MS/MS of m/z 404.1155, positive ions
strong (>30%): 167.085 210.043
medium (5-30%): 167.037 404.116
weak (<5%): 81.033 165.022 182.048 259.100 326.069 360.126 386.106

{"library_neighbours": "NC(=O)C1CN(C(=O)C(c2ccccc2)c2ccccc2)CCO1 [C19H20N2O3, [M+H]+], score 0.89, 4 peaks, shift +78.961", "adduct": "[M+H]+", "candidate_formulas": "C17H19F2NO8 (+0.9 ppm), C23H18ClN3O2 (-1.3 ppm), C13H23F6NO2S2 (+1.9 ppm), C14H26ClNO8S (+3.6 ppm), C16H22F5NOS2 (+4.8 ppm); 83 CHNOPSFCl formulas within 5 ppm", "formula": "C23H18ClN3O2", "fragments": "210.043 C9H9ClN3O+; 167.085 C13H11+; 167.037 C8H8ClN2+", "rdbe": "16", "smiles": "Cc1nc2ccc(Cl)cn2c(=O)c1NC(=O)C(c1ccccc1)c1ccccc1", "instrument": "Orbitrap ID-X", "collision_energy": "NCE 30%"}
